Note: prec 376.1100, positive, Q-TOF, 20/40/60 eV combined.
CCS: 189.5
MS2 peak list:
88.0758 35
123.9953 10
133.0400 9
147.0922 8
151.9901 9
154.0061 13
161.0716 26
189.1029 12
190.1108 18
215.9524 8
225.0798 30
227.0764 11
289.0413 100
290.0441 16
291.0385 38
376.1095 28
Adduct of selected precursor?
[M+H]+
What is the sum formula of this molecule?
C15H22ClN3O4S
Annotated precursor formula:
C15H23ClN3O4S+
In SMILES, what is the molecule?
CCN(CC)C(=O)c1ccc(NS(=O)(=O)N2CC(OC)C2)cc1Cl
